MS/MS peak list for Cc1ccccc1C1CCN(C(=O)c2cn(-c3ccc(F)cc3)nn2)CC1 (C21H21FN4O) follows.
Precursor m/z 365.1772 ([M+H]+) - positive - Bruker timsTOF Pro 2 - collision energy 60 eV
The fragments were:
large [over 30%]: 95.0297, 105.0704, 109.0451, 164.0514. medium [5 to 30%]: 122.0404, 134.0408, 135.0483, 136.0557.
